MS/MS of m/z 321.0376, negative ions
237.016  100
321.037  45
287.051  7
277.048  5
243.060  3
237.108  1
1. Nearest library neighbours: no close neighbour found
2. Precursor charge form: [M-H]-
3. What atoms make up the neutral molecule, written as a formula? C14H14N2O3S2
4. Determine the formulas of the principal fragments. 277.048 C13H13N2OS2-, 237.016 C10H9N2OS2-
5. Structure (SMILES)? O=c1[nH]c(SC2CCOC2=O)nc2sc3c(c12)CCCC3
6. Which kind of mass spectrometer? Bruker timsTOF Pro 2
7. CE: 20 eV
8. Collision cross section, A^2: 174.8
